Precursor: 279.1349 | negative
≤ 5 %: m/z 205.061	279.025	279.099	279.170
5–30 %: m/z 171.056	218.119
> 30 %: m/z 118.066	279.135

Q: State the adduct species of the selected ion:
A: [M-H]-
Q: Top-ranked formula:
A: C14H20N2O4
Q: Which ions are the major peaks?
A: 218.119 C13H16NO2-, 205.061 C10H9N2O3-, 171.056 C10H7N2O-, 118.066 C8H8N-
Q: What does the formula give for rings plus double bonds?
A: 6
Q: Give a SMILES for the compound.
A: CC(C)(C)OC(=O)Nc1ccc(C(N)CC(=O)O)cc1
Q: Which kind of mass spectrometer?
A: Orbitrap ID-X
Q: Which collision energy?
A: NCE 20%
